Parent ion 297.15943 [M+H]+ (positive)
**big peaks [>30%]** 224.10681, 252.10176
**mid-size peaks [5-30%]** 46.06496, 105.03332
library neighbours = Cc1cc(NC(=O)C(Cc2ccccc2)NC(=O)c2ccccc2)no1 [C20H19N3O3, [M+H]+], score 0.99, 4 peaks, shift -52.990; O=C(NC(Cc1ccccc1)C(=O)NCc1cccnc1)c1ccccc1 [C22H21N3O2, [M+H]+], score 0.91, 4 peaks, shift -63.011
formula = C18H20N2O2
fragments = 252.10176 C16H14NO2+, 224.10681 C15H14NO+, 105.03332 C7H5O+, 46.06496 C2H8N+
neutral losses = C2H7N (dimethylamine or ethylamine) to 252.10176
smiles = c1ccc(C(=O)NC(Cc2ccccc2)C(=O)NCC)cc1
instrument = Orbitrap ID-X
collision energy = 15% (normalized)
